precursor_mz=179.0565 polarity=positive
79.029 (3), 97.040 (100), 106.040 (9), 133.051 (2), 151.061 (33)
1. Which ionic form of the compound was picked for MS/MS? [M+H]+
2. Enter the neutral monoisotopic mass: 178.0491
3. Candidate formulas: C7H6N4O2 (+0.8 ppm), C7H14OS2 (+3.5 ppm)
4. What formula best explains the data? C7H6N4O2
5. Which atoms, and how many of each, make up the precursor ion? C7H7N4O2+
6. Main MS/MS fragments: 151.061 C6H7N4O+
7. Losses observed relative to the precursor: CO (carbon monoxide) to 151.061
8. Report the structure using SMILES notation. c1ccnc2nc(CC(=O)O)nn12
9. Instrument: Orbitrap ID-X
10. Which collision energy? NCE 60%
